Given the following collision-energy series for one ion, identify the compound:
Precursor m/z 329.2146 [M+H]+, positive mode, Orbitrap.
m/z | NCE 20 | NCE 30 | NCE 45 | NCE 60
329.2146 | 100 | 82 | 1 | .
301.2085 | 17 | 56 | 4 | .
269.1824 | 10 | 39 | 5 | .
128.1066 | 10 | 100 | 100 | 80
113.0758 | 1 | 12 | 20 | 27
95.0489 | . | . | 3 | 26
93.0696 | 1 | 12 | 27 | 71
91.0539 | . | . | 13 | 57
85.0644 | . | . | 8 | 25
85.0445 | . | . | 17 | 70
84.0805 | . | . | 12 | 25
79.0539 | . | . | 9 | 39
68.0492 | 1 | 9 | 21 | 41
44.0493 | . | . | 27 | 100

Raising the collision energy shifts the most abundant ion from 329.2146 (C16H27F2N4O+) to 44.0493 (C2H6N+).
{"fragments": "128.1066 C7H14NO+, 113.0758 C7H10F+, 95.0489 C6H7O+, 93.0696 C7H9+, 91.0539 C7H7+, 85.0644 C5H9O+, 85.0445 C5H6F+, 84.0805 C5H10N+", "formula": "C16H26F2N4O", "smiles": "COC1CCN(Cc2cn(CCC3CCCC3(F)F)nn2)CC1"}
